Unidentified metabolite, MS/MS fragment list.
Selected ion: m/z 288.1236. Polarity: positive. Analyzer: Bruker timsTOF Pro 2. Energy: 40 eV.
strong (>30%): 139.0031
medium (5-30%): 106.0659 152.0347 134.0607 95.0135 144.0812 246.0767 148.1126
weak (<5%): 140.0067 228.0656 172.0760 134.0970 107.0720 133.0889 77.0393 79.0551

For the [M+H]+ case the neutral comes to 288.1236 - 1.0073 = 287.1163 Da.
Accurate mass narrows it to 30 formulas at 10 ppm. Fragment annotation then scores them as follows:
C16H17NO4 +2.0 ppm, 95%
C13H18FNO5 -2.0 ppm, 86%
C14H19F2NOS +2.7 ppm, 89%
Evidence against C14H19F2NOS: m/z 95.0135 is matched only by C5H3O2+ from C16H17NO4.
Highest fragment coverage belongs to C16H17NO4, which deviates by +2.0 ppm and has RDBE 9.
Observed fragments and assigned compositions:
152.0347 C7H6NO3+, loss of C9H12O
139.0031 C6H3O4+, loss of C10H15N
134.0607 C8H8NO+, loss of C8H10O3
106.0659 C7H8N+, loss of C9H10O4
95.0135 C5H3O2+, loss of C11H15NO2
Here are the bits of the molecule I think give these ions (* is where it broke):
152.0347 *C(=O)c1ccc(C(=O)N(*)C)o1
139.0031 *C(=O)c1ccc(C(=O)O)o1
134.0607 *C(=O)N(C)c1ccc(*)cc1
106.0659 *c1ccc(N(*)C)cc1
Assigned: 5-{methyl[4-(propan-2-yl)phenyl]carbamoyl}furan-2-carboxylic acid / C16H17NO4 / CC(C)c1ccc(N(C)C(=O)c2ccc(C(=O)O)o2)cc1
